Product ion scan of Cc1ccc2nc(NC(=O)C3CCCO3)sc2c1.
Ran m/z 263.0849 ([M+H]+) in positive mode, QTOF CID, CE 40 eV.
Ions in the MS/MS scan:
71.0495: 20, 106.0654: 3, 123.0272: 5, 138.0379: 5, 150.0257: 7, 165.0489: 100, 191.0281: 4
CCS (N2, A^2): 158.4
